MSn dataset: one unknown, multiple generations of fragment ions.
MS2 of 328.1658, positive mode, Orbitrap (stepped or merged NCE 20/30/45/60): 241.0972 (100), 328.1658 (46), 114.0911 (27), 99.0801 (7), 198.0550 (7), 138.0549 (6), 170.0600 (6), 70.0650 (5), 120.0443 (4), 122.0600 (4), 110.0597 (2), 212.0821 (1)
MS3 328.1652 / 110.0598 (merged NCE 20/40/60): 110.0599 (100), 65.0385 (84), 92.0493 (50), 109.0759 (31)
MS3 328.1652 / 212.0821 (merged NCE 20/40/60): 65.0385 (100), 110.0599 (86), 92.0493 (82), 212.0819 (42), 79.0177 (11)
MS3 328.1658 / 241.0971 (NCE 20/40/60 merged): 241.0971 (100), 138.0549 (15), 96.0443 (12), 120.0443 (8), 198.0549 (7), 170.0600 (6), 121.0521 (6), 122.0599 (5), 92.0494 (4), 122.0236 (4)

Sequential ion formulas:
C18H22N3O3+, minus C12H14N2O2 gives C6H8NO+
C18H22N3O3+, minus C6H12O2 gives C12H10N3O+
C18H22N3O3+, minus C4H9NO gives C14H13N2O2+
Which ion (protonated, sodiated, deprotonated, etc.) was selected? [M+H]+. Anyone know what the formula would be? C18H21N3O3. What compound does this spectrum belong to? 1-[2-(MORPHOLIN-4-YL)ETHYL]-6-OXO-N-PHENYL-1,6-DIHYDROPYRIDINE-3-CARBOXAMIDE. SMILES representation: O=C(Nc1ccccc1)c1ccc(=O)n(CCN2CCOCC2)c1.
